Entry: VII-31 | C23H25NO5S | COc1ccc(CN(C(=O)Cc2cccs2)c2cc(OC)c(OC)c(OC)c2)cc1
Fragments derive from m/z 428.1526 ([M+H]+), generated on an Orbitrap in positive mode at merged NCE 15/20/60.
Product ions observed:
+++ (above 30% of base peak) at m/z 121.0647 [C8H9O+]	276.0641 [C17H10NO3+]	350.1000.
++ (5-30%) at m/z 156.0681	196.0969	207.0686	248.0496	249.0529	275.0609 [C14H13NO3S+]	304.0588	349.0968.
